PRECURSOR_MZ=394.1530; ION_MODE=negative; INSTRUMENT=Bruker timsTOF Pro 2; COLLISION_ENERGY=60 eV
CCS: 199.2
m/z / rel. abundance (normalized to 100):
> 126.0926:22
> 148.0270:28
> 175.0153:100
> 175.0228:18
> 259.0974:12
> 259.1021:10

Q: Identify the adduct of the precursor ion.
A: [M+Cl]-
Q: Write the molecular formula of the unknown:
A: C19H25N3O4
Q: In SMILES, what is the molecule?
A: c12cc(NC(=O)C3CCCN(C(=O)C(C)CC)C3)ccc1n(C)c(=O)o2
